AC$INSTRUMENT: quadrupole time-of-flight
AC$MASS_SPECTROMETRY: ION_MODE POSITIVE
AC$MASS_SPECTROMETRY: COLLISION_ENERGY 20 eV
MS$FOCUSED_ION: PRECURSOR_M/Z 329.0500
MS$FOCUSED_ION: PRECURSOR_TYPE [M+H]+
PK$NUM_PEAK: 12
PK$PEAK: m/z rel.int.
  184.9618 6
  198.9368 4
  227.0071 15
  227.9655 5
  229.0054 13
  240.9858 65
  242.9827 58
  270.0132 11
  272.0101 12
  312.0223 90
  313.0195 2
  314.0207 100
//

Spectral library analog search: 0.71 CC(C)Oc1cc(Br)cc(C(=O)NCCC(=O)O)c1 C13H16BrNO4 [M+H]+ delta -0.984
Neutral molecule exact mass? 328.0423
Suggest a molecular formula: C13H17BrN2O3
SMILES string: CC(C)Oc1cc(Br)cc(C(=O)NCCC(N)=O)c1
Molecule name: 3-{[3-bromo-5-(propan-2-yloxy)phenyl]formamido}propanamide
